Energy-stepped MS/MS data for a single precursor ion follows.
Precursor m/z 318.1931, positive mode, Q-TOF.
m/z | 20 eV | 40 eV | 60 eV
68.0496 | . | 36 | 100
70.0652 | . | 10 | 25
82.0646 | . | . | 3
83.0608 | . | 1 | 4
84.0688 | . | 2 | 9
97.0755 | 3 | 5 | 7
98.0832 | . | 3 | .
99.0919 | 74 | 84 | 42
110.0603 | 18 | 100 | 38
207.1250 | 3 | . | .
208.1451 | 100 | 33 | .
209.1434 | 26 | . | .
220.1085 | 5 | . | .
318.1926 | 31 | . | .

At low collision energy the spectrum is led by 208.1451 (C11H18N3O+); at high energy, 68.0496 (C4H6N+) takes over.
{"adduct": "[M+H]+", "formula": "C16H23N5O2", "smiles": "n1oc(C)c(CN2CCN(Cc3nnc(C4CC4)o3)CC2)c1C"}
